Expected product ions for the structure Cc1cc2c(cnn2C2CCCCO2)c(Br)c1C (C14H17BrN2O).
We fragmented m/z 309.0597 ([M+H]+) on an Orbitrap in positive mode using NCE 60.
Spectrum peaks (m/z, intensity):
          Peak m/z  RelativeIntensity
=====================================
            43.018                  6
            57.033                  2
            57.070                 19
            67.054                 16
            85.064                 48
           119.073                  4
           131.060                 27
           145.076                 12
           146.084                100
           170.955                  2
           225.002                 27
